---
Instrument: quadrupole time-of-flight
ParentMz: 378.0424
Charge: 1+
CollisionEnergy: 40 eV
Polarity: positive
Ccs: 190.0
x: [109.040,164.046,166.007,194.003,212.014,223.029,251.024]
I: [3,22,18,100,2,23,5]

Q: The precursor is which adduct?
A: [M+H]+
Q: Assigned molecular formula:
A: C15H12ClN5O3S
Q: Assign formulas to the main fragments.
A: 251.024 C9H7N4O3S+; 223.029 C8H7N4O2S+; 194.003 C7H4N3O2S+
Q: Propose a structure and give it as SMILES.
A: Cc1nc2c(=O)[nH]c(SCC(=O)Nc3ccc(Cl)cc3)nc2nc1O
